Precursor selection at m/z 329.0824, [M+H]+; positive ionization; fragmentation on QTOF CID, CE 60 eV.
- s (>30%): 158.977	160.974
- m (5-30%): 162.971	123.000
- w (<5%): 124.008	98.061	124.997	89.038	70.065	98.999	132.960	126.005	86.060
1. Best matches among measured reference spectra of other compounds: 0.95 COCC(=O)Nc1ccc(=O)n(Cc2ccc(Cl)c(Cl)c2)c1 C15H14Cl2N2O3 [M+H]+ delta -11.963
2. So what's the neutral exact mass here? 328.0745
3. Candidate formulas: C9H15F3N6S2 (-0.1 ppm), C15H18Cl2N2O2 (+1.8 ppm), C13H19F3O2S2 (-8.3 ppm); 95 CHNOPSFCl formulas within 10 ppm
4. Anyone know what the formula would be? C15H18Cl2N2O2
5. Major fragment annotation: 158.977 C7H5Cl2+, 124.008 C7H5Cl+, 123.000 C7H4Cl+, 98.061 C5H8NO+
6. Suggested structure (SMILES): CC(CNC(=O)C1CCC(=O)NC1)c1c(Cl)cccc1Cl
